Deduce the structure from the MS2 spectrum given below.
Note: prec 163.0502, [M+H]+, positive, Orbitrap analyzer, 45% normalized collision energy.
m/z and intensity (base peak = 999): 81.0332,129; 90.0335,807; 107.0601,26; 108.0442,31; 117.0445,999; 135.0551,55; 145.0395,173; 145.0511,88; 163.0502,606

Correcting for [M+H]+, the parent compound comes out at 163.0502 - 1.0073 = 162.0429 Da.
Lone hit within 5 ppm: C8H6N2O2; error 0.0 ppm; RDBE 7.
Candidate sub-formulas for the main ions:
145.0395 C8H5N2O+, loss of water (H2O)
135.0551 C7H7N2O+, loss of carbon monoxide (CO)
117.0445 C7H5N2+, loss of formic acid (or H2O + CO) (CH2O2)
Cleavage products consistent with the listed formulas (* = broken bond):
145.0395 *C(=O)c1cccc2cn[nH]c12
117.0445 *c1cccc2cn[nH]c12
Answer: 1H-Indazole-7-carboxylic acid; C8H6N2O2; O=C(O)c1cccc2cn[nH]c12
